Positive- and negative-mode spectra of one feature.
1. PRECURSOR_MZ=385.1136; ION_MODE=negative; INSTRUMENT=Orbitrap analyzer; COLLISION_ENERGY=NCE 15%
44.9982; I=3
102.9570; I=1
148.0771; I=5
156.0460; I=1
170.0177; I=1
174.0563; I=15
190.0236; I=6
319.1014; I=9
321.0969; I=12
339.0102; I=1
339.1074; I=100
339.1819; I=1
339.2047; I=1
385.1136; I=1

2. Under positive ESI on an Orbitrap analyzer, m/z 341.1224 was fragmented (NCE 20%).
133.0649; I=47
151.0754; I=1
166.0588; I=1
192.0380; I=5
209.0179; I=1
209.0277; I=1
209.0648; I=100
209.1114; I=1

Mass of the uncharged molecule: 340.1154 from 385.1136 as [M+HCOO]-; 340.1151 from 341.1224 as [M+H]+.
What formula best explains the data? C15H15F3N4O2
Fragment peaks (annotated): from the [M+HCOO]- precursor, 339.1074 C15H14F3N4O2-, 321.0969 C15H12F3N4O-, 319.1014 C15H13F2N4O2-, 190.0236 C6H3F3N3O-, 174.0563 C10H8NO2-
Give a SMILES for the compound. O=C(Nc1cnn(CC(F)(F)F)c1)NC1c2ccccc2CC1O
